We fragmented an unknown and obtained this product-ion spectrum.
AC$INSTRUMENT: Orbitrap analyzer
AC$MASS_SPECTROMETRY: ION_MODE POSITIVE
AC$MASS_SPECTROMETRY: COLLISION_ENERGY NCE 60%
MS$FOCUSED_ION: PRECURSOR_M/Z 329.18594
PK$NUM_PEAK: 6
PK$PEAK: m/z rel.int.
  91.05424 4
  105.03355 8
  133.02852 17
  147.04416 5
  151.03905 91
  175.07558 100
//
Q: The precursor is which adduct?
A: [M+H]+
Q: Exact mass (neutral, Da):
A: 328.1787
Q: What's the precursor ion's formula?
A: C19H25N2O3+
Q: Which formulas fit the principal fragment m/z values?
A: 175.07558 C11H11O2+; 147.04416 C9H7O2+; 133.02852 C8H5O2+; 105.03355 C7H5O+; 91.05424 C7H7+
Q: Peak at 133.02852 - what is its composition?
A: C8H5O2+
Q: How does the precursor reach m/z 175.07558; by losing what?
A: C8H14N2O
Q: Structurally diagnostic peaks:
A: 105.03355 = benzoyl
Q: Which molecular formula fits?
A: C19H24N2O3
Q: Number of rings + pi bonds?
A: 9
Q: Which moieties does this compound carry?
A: amide, lactam, benzene ring, piperidine
Q: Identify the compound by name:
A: 8-(3,3-dimethyl-2,3-dihydro-1-benzofuran-7-carbonyl)-2,8-diazaspiro[4.5]decan-3-one
Q: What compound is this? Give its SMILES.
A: CC1(C)COc2c(C(=O)N3CCC4(CC3)CNC(=O)C4)cccc21
